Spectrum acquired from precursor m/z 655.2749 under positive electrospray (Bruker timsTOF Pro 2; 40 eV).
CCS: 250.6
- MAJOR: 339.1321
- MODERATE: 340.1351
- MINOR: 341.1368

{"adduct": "[2M+Na]+", "neutral_mass": "316.1423", "formula": "C17H20N2O4", "precursor_ion": "C34H40N4NaO8+", "fragments": "339.1321 C17H20N2NaO4+", "rdbe": "9"}
